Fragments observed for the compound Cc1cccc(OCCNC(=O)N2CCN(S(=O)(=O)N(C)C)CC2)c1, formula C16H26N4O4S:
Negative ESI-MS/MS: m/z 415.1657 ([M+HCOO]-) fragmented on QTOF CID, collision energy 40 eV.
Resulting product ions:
107.051	100	C7H7O-
111.057	7	C5H7N2O-
147.036	11
149.043	9
192.079	31
192.082	79
Collision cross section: 199.3
